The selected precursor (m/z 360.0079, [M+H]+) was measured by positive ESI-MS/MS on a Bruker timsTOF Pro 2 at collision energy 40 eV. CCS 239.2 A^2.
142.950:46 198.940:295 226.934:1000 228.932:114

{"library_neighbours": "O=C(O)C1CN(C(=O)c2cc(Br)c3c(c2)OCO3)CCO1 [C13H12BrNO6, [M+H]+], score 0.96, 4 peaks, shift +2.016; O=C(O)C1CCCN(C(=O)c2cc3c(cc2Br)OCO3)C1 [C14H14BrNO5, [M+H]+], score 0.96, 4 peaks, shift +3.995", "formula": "C13H14BrNO6", "fragments": "226.934 C8H4BrO3+, 198.940 C7H4BrO2+, 142.950 C5H4Br+", "groups": "carboxylic acid; amide; methoxy; benzene ring; aryl bromide", "smiles": "C(=O)(O)CN(CCOC)C(=O)c1cc(Br)c2c(c1)OCO2"}
